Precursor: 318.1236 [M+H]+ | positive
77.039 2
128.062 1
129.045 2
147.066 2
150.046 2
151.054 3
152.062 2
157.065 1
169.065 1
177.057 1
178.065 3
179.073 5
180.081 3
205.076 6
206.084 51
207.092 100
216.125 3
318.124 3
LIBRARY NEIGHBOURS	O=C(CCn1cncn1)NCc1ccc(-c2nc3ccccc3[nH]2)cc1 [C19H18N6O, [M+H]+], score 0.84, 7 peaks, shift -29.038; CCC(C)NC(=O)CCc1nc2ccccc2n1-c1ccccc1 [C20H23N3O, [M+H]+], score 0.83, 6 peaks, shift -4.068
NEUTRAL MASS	317.1164
CANDIDATE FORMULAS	C19H15N3O2 (-0.3 ppm), C10H17FN7O2P (-0.7 ppm), C16H19ClF3N (+1.6 ppm), C14H16ClN7 (+2.4 ppm); 26 CHNOPSFCl formulas within 5 ppm
FORMULA	C19H15N3O2
SMILES	O=C(NC(c1ccccc1)c1nc2ccccc2[nH]1)c1ccco1
INSTRUMENT	Orbitrap ID-X, MSn scans merged into one pseudo-MS2
COLLISION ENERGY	NCE 20/30/40/60 merged
